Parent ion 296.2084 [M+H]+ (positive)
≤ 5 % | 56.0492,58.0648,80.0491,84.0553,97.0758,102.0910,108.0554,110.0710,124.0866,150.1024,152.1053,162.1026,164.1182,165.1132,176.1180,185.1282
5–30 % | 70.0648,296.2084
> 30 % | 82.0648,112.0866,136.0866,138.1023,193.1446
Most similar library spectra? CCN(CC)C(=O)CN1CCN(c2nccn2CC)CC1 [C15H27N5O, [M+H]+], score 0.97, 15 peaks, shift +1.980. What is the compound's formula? C14H25N5O2. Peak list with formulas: 193.1446 C10H17N4+, 138.1023 C7H12N3+, 136.0866 C7H10N3+, 112.0866 C5H10N3+, 82.0648 C5H8N+. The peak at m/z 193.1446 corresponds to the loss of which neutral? C4H9NO2. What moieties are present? amide, methoxy, tertiary amine, piperazine, imidazole. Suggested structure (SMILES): CCn1ccnc1N1CCN(CC(=O)NCCOC)CC1. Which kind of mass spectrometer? Orbitrap ID-X. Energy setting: NCE 45.
